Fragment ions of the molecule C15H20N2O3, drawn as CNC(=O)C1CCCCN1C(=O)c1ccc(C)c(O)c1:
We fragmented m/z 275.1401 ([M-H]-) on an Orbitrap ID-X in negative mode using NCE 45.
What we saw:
Abundant, > 30 %: m/z 244.0965, 107.0492, 218.1170, 164.0705, 132.0444, 216.1017, 167.0816
